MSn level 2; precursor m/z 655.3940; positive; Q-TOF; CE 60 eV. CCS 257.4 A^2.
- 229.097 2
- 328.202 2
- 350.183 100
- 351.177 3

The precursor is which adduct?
[2M+H]+
Molecular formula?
C19H25N3O2
The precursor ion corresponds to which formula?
C38H51N6O4+
Write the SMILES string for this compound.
Cc1cccc(CCc2nc(CC(=O)NC3CCCCC3)no2)c1
